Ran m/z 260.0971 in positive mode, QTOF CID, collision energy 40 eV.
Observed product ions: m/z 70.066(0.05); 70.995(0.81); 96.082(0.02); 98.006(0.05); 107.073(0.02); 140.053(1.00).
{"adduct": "[M+H]+", "candidate_formulas": "C7H17NO9 (-2.0 ppm), C12H13N5S (+2.5 ppm), C11H18ClN3S (-4.5 ppm); 22 CHNOPSFCl formulas within 10 ppm", "formula": "C12H13N5S", "fragments": "140.053 C7H10NS+, 98.006 C4H4NS+", "smiles": "c1(NCc2csc(C(C)C)n2)ncncc1C#N"}
